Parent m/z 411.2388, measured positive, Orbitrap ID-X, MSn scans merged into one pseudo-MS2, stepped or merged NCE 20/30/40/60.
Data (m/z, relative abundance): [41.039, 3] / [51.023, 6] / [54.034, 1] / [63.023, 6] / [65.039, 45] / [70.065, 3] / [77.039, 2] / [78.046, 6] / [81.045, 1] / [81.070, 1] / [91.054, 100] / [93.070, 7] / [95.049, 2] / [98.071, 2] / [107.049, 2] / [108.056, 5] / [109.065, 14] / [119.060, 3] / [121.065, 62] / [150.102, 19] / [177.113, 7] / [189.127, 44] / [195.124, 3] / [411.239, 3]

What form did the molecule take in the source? [M+H]+
Which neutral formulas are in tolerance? C23H30N4O3 (-0.7 ppm), C16H27FN10O2 (+3.1 ppm), C20H31FN4O4 (-3.4 ppm); 33 CHNOPSFCl formulas within 5 ppm
Best-fit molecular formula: C23H30N4O3
Predicted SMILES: n1c(N2CCCC(NC(=O)C3(c4ccccc4OC)CCCCC3)C2=O)ccn1C
